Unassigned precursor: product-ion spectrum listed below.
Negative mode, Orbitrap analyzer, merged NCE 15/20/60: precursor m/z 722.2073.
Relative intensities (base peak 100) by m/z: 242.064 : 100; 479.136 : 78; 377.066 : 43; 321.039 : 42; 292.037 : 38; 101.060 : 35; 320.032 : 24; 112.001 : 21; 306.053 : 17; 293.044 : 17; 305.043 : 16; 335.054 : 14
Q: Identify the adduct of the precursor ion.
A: [M-H]-
Q: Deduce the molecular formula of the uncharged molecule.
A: C34H36F3NO13
Q: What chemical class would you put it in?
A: Anthracyclines
Q: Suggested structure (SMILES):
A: CCCCC(=O)OCC(=O)C1(O)Cc2c(O)c3c(c(O)c2C(OC2CC(NC(=O)C(F)(F)F)C(O)C(C)O2)C1)C(=O)c1c(OC)cccc1C3=O
Q: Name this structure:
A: Valrubicin
